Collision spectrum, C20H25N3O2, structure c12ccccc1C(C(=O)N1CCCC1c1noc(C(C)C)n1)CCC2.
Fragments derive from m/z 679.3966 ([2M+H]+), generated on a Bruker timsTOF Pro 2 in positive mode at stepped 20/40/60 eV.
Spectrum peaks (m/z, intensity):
0-5%: [70.0672, 129.0725]
5-30%: [182.1285]
30-100%: [340.2020]
CCS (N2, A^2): 266.8
